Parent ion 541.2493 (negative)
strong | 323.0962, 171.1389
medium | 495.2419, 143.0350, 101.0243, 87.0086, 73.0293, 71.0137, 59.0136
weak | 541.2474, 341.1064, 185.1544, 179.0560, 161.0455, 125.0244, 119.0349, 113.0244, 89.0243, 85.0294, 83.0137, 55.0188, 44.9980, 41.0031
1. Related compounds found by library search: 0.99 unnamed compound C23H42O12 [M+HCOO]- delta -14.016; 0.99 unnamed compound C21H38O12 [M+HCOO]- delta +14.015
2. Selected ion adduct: [M+HCOO]-
3. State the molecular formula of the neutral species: C22H40O12
4. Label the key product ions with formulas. 171.1389 C10H19O2-; 143.0350 C6H7O4-; 101.0243 C4H5O3-; 87.0086 C3H3O3-; 59.0136 C2H3O2-
5. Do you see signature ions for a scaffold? 171.1389 = fatty acyl carboxylate 10:0; 113.0244 = hexuronic-acid or hexose ring fragment; 59.0136 = acetate or sugar cross-ring ion
6. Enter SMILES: CC(C)CCCCCCC(=O)OCC1OC(OC2OC(CO)C(O)C(O)C2O)C(O)C(O)C1O
7. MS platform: Orbitrap ID-X, MSn scans merged into one pseudo-MS2
8. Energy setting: NCE 20/30/40/60 merged
